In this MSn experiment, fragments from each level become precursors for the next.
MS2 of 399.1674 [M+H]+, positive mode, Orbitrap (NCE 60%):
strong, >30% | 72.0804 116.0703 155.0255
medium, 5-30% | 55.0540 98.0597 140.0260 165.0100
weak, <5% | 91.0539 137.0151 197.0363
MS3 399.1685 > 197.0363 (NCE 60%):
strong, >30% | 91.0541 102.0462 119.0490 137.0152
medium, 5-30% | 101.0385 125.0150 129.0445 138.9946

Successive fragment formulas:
C19H28ClN2O5+ -(C9H18N2O3)-> C10H10ClO2+
Formula: C19H27ClN2O5
Class: Hybrid peptides
Smiles: COC(=O)CC(NC(=O)C(NC(=O)OC(C)C)C(C)C)c1ccc(Cl)cc1
Name: (S,S)-Valifenalate
